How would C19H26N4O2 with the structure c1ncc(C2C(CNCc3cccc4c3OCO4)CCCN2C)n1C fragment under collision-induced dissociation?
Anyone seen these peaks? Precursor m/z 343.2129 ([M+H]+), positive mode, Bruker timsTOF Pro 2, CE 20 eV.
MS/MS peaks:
> 30 % | 180.1505 / 343.2135
5–30 % | 98.0970 / 110.0973
≤ 5 % | 135.0451 / 164.0714 / 192.1505 / 312.1721
